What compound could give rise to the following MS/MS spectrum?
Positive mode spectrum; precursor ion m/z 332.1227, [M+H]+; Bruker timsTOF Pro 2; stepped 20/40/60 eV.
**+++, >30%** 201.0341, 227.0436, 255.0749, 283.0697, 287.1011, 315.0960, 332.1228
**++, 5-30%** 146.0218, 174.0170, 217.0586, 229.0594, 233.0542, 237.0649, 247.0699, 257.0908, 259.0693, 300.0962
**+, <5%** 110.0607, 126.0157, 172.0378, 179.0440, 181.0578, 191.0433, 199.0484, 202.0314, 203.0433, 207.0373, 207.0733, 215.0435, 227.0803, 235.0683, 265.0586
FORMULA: C14H16F3N3O3
NAME: methyl 2-(3-carbamoylpiperidin-1-yl)-6-(trifluoromethyl)pyridine-3-carboxylate
SMILES: C1(C(N)=O)CCCN(c2nc(C(F)(F)F)ccc2C(=O)OC)C1
